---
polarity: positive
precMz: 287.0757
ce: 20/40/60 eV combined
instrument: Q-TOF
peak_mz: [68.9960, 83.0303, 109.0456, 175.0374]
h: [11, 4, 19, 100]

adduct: [M+H]+
formula: C11H9F3N4O2
smiles: O=C(NCc1ccc(OC(F)(F)F)cc1)c1cn[nH]n1
